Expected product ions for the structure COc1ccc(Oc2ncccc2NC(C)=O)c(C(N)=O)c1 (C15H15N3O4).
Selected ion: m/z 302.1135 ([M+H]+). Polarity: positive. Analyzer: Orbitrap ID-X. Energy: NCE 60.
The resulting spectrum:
152.082 <5>; 151.039 <27> "C8H7O3+"; 141.055 <5>; 134.071 <7>; 123.044 <11> "C7H7O2+"; 111.055 <3> "C5H7N2O+"; 110.071 <100>; 108.020 <2>; 95.049 <27> "C6H7O+"; 93.045 <2> "C5H5N2+"; 65.038 <3>; 43.018 <4> "C2H3O+"
